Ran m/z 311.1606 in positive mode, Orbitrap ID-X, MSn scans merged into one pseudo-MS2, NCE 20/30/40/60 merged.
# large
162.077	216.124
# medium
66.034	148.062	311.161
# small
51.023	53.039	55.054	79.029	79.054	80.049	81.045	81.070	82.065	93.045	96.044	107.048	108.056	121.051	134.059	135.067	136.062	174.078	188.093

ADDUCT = [M+H]+
FORMULA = C16H18N6O
RDBE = 11
SMILES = c1cc(OCC2CCCN(c3ccc4nncn4n3)C2)ccn1
